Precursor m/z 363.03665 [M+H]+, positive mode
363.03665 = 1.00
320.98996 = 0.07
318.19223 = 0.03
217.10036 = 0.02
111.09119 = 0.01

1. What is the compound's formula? C13H19BrN2O3S
2. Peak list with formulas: 320.98996 C10H14BrN2O3S+
3. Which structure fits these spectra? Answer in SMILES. CC1CC(N2CCCC2)CN1S(=O)(=O)c1occc1Br
4. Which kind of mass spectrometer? Orbitrap ID-X
5. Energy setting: 15% (normalized)
